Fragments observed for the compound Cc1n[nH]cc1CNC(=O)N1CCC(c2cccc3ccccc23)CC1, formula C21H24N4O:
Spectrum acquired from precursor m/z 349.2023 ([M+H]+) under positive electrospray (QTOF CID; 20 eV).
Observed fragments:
349.2027 ... 0.09 | 267.1497 ... 0.68 | 255.1497 ... 0.04 | 238.1230 ... 0.84 | 210.1283 ... 0.10 | 139.0869 ... 0.04 | 95.0610 ... 0.06 | 83.0610 ... 1.00
